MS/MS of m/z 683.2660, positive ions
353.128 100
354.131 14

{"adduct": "[2M+Na]+", "formula": "C18H19FN2O3", "instrument": "Bruker timsTOF Pro 2", "collision_energy": "60 eV", "ccs": "256.0"}
